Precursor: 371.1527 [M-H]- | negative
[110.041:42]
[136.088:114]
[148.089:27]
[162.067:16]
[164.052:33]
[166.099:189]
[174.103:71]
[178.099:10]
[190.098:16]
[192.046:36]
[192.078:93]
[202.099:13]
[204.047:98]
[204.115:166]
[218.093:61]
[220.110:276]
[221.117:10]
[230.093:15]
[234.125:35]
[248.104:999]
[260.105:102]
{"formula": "C19H21FN4O3", "smiles": "O=C(Nc1cc(C2CCOCC2)[nH]n1)C1CC(=O)N(c2ccc(F)cc2)C1", "instrument": "Bruker timsTOF Pro 2", "collision_energy": "40 eV", "ccs": "199.5"}
